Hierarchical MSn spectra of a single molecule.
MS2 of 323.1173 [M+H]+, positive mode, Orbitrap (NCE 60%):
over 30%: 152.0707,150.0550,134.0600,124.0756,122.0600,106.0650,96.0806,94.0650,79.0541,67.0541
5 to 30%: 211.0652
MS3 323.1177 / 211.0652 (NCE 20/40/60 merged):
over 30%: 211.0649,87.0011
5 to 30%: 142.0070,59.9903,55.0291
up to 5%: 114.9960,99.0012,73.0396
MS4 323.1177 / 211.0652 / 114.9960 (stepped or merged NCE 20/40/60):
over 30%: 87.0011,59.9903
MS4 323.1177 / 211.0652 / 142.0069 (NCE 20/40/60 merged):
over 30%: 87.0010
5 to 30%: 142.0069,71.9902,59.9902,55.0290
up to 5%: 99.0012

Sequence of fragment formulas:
C14H19N4O3S+, minus C6H8O2 gives C8H11N4OS+, minus C4H7N gives C4H4N3OS+
FORMULA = C14H18N4O3S
NAME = 2-(oxan-4-yl)-N-(5-propyl-1,3,4-thiadiazol-2-yl)-1,3-oxazole-4-carboxamide
SMILES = CCCc1nnc(NC(=O)c2coc(C3CCOCC3)n2)s1
